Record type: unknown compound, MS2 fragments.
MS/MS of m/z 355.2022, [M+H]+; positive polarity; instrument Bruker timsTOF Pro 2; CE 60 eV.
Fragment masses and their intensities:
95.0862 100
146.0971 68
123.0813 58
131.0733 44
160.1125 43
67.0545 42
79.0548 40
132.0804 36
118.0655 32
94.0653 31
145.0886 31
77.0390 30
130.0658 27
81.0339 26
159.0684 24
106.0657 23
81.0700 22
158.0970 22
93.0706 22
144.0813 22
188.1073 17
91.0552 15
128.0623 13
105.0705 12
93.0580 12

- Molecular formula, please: C21H26N2O3
- Assigned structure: CCC1(c2ccc(NC(=O)C3C4CCCCC43)cc2)CCC(=O)NC1=O
